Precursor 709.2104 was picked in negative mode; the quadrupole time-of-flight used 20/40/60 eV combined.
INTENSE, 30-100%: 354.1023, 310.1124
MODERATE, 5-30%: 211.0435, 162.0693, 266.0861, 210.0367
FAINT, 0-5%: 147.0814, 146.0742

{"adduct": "[2M-H]-", "formula": "C16H21NO6S", "fragments": "354.1023 C16H20NO6S-; 310.1124 C15H20NO4S-; 266.0861 C13H16NO3S-; 211.0435 C10H11O3S-; 147.0814 C10H11O-", "smiles": "CC1OCCN(S(=O)(=O)c2cccc3c2OC(C)(C)C3)C1C(=O)O", "name": "(2R,3S)-4-[(2,2-dimethyl-2,3-dihydro-1-benzofuran-7-yl)sulfonyl]-2-methylmorpholine-3-carboxylic acid"}
